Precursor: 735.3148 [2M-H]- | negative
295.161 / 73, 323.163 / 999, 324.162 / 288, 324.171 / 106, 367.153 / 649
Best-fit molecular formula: C18H20N6O3
Fragmentation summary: 367.153 C18H19N6O3-; 323.163 C17H19N6O-
Structure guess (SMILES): Cc1cc(C(=O)Nc2cccc(-n3cc(C(=O)O)nn3)c2)nn1C(C)(C)C
Substance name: 1-[3-(1-tert-butyl-5-methyl-1H-pyrazole-3-amido)phenyl]-1H-1,2,3-triazole-4-carboxylic acid
Instrument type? Bruker timsTOF Pro 2
Collision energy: 20 eV
CCS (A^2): 279.8
